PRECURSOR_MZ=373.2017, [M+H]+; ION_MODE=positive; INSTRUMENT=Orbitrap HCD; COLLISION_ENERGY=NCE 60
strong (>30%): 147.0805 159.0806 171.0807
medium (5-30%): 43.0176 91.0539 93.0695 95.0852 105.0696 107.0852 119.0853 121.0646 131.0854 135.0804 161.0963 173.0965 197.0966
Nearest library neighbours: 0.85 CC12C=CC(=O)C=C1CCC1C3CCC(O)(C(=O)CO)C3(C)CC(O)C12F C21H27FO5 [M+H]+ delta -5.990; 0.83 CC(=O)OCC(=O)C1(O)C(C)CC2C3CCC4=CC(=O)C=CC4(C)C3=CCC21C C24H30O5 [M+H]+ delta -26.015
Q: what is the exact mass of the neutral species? 372.1937
Predicted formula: C22H28O5
Label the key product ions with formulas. 171.0807 C12H11O+, 159.0806 C11H11O+, 147.0805 C10H11O+, 121.0646 C8H9O+, 119.0853 C9H11+
Rings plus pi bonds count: 9
Assigned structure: CC1CC2C3CCC4=CC(=O)C=CC4(C)C3C(=O)CC2(C)C1(O)C(=O)CO
Compound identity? meprednisone
